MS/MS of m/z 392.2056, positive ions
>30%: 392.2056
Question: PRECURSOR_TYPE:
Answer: [M+Na]+
Question: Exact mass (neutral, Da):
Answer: 369.2165
Question: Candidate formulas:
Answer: C20H27N5O2 (-0.3 ppm), C16H32FNO7 (+0.3 ppm), C11H29FN9O2P (-0.6 ppm), C17H31ClF3N3 (+1.4 ppm), C15H28ClN9 (+2.1 ppm); 16 CHNOPSFCl formulas within 5 ppm
Question: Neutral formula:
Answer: C20H27N5O2
Question: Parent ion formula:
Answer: C20H27N5NaO2+
Question: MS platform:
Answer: Orbitrap ID-X
Question: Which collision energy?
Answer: NCE 20
